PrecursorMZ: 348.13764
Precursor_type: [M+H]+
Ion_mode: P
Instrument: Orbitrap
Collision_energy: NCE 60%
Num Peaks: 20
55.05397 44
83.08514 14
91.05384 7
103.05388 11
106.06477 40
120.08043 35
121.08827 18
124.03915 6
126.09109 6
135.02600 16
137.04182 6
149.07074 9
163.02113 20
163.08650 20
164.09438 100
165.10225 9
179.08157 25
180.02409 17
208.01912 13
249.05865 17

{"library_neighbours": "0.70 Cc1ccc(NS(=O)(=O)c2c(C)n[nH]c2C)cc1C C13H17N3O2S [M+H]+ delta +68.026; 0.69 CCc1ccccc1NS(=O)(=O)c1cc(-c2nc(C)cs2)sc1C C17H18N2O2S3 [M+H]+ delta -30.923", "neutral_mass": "347.1304", "candidate_formulas": "C17H21N3O3S (0.0 ppm), C20H17F4N (+1.9 ppm), C11H24Cl2FN5O2 (+3.6 ppm); 37 CHNOPSFCl formulas within 5 ppm", "formula": "C17H21N3O3S", "rdbe": "9"}
